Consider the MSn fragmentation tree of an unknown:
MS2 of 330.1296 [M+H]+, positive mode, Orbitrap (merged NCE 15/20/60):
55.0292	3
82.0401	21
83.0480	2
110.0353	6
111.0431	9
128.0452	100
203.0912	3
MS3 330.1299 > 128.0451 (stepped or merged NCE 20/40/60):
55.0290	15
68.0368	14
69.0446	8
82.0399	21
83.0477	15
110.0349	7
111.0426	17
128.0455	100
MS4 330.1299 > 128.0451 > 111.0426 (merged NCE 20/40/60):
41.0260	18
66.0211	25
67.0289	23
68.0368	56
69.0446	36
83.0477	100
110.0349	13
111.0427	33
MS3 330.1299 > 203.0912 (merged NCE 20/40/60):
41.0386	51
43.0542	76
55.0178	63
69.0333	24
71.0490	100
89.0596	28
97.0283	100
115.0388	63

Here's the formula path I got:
C13H20N3O7+ -(C9H14O5)-> C4H6N3O2+ -(HO)-> C4H5N3O+
C13H20N3O7+ -(C4H5N3O2)-> C9H15O5+
- From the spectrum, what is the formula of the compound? C13H19N3O7
- Tentative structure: CC(C)C(=O)OCC1OC(n2ccc(NO)nc2=O)C(O)C1O
